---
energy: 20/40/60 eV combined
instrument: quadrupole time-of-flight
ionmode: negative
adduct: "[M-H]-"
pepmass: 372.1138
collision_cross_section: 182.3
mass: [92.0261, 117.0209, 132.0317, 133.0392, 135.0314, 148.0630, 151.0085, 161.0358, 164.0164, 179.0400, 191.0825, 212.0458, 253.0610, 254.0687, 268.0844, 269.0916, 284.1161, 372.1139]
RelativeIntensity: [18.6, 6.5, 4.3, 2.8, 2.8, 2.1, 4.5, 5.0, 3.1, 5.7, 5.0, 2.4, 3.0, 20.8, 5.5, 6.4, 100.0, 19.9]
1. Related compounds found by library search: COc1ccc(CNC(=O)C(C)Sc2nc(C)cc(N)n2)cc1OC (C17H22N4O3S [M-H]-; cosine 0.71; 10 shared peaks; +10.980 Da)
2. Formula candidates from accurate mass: C17H19N5O3S (+0.6 ppm), C14H23ClF3N3OS (+2.2 ppm), C9H17F6N5O4 (+7.0 ppm); 102 CHNOPSFCl formulas within 10 ppm
3. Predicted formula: C17H19N5O3S
4. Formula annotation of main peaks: 179.0400 C7H7N4S-; 151.0085 C5H3N4S-; 117.0209 C5HN4-; 92.0261 C4H2N3-
5. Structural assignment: COc1ccc(CNC(=O)C(C)Sc2ncc(C#N)c(N)n2)cc1OC
